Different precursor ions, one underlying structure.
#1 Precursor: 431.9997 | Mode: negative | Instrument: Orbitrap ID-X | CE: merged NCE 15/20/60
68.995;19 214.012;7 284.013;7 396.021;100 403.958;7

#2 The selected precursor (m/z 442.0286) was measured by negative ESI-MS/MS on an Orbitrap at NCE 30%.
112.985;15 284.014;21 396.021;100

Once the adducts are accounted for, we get 397.0303 from 431.9997 as [M+Cl]-; 397.0304 from 442.0286 as [M+HCOO]-.
- Composition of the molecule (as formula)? C16H10ClF6NO2
- Main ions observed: from the [M+HCOO]- precursor, 396.021 C16H9ClF6NO2-
- Suggested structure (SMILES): O=C(Nc1ccc(C(O)(C(F)(F)F)C(F)(F)F)cc1)c1ccccc1Cl
